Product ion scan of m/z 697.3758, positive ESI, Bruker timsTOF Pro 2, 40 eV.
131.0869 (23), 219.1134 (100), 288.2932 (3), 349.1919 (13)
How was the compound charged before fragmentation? [2M+H]+. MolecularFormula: C22H24N2O2. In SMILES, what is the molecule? CC(=O)N1CCc2cc(C(=O)N(C)C3CCCc4ccccc43)ccc21.
